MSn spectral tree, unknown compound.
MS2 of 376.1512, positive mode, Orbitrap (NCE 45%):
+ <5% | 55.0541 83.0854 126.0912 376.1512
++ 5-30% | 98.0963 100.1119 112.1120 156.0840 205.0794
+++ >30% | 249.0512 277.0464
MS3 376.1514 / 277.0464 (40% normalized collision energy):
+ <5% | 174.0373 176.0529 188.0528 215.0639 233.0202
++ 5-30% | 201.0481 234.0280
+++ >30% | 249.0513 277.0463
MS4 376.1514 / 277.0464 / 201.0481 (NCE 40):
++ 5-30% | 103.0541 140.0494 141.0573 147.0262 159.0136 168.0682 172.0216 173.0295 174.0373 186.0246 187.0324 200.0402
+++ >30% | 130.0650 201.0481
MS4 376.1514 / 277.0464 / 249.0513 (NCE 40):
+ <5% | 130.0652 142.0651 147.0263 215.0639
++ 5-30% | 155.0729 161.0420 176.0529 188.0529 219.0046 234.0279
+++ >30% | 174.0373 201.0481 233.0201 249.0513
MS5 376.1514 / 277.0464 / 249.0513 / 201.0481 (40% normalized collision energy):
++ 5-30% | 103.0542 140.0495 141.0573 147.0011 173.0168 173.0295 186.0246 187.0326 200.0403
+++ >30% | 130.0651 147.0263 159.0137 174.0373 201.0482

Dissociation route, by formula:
C19H26N3OS2+, minus C6H13N gives C13H13N2OS2+, minus C2H4OS gives C11H9N2S+
C19H26N3OS2+, minus C6H13N gives C13H13N2OS2+, minus CO gives C12H13N2S2+, minus CH4S gives C11H9N2S+
Adduct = [M+H]+
Formula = C19H25N3OS2
Smiles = CC1CCN(C(=O)CSc2ncnc3sc4c(c23)CCC(C)C4)CC1
